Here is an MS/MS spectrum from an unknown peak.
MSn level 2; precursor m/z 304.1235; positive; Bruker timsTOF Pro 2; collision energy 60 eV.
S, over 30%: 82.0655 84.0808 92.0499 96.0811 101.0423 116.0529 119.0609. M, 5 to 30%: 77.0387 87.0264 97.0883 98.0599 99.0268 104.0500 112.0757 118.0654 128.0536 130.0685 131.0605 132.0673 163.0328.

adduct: [M+H]+
neutral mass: 303.1154
precursor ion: C14H18N5OS+
fragments: 101.0423 C5H9S+, 84.0808 C5H10N+, 82.0655 C5H8N+
formula: C14H17N5OS
rdbe: 9
smiles: O=C1NCCCCC1SCc1nnnn1-c1ccccc1
